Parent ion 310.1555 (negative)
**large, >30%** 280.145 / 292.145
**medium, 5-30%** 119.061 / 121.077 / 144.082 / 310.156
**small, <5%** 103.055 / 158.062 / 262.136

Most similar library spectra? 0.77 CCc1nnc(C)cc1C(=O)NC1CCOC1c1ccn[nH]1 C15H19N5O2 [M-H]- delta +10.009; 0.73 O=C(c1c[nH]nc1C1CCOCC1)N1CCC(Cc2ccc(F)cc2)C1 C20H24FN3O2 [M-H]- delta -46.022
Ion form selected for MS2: [M-H]-
What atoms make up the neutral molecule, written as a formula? C18H21N3O2
What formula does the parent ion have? C18H20N3O2-
Interpreted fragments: 292.145 C18H18N3O-, 280.145 C17H18N3O-, 262.136 C17H16N3-, 144.082 C10H10N-, 121.077 C7H9N2-, 119.061 C7H7N2-
Q: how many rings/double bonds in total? 10
Top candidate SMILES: O=C(c1[nH]nc2c1CCCC2)N1CCc2ccccc2C1CO
Which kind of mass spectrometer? Bruker timsTOF Pro 2
Which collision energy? 20/40/60 eV combined
Collision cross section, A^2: 190.3
